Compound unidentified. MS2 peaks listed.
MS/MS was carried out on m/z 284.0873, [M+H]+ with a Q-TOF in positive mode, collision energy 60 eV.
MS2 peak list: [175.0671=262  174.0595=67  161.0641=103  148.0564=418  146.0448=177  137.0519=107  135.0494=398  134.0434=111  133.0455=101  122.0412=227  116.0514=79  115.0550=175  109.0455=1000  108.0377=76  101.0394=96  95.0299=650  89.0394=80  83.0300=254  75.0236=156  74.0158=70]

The [M+H]+ assignment implies a neutral mass of 284.0873 - 1.0073 = 283.0800 Da.
Formula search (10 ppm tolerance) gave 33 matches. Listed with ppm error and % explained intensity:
C9H15F2N3O3S -0.7 ppm, 100%
C12H14FN3O2S +3.3 ppm, 100%
C9H12F3N3O4 +7.2 ppm, 100%
Coverage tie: C12H14FN3O2S and C9H12F3N3O4. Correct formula C12H14FN3O2S, mass error +3.3 ppm, RDBE 7.
How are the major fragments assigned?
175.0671 C10H8FN2+, loss of C2H7NO2S
109.0455 C7H6F+, loss of C5H9N3O2S; fluorobenzyl
95.0299 C6H4F+, loss of C6H11N3O2S
Substructure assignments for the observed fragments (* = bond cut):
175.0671 *Cc1ccn(-c2ccc(F)cc2)n1
95.0299 *c1ccc(F)cc1
Assigned: N-{2-[1-(4-fluorophenyl)-1H-pyrazol-3-yl]ethyl}methanesulfonamide / C12H14FN3O2S / CS(=O)(=O)NCCc1ccn(-c2ccc(F)cc2)n1
